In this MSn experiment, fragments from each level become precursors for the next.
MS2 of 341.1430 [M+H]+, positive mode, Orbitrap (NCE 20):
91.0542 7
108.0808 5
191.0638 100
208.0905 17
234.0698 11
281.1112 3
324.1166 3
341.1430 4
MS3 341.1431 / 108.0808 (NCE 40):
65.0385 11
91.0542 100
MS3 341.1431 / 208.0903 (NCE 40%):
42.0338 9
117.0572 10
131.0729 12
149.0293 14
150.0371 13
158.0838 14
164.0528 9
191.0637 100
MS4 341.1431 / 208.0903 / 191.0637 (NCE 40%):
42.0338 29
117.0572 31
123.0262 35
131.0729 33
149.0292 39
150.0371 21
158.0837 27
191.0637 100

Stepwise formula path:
C18H21N4OS+, minus C11H11N3OS gives C7H10N+
C18H21N4OS+, minus C8H7NO gives C10H14N3S+, minus H3N gives C10H11N2S+
Question: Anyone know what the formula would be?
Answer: C18H20N4OS
Question: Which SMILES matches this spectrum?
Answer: Cn1cc(-c2ccc(CCNC(=O)NCc3ccccc3)s2)cn1
